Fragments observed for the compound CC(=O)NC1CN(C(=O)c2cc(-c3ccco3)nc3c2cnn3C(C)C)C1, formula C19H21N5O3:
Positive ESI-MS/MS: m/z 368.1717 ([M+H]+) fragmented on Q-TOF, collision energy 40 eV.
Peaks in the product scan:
30-100%: 184.0509 [C10H6N3O+] 185.0585 212.0460 [C11H6N3O2+] 226.0978 [C13H12N3O+] 241.0723 [C12H9N4O2+] 267.0876 [C14H11N4O2+]. 5-30%: 116.0712 229.0722 239.0920 [C13H11N4O+] 254.0924 [C14H12N3O2+] 283.1193 [C15H15N4O2+] 284.1145 [C14H14N5O2+] 285.0995 326.1242 [C16H16N5O3+]. 0-5%: 98.0604 [C5H8NO+] 158.0715 [C9H8N3+] 211.0612 [C11H7N4O+] 214.0620 [C11H8N3O2+] 266.1024 [C14H12N5O+] 309.1340 [C17H17N4O2+].
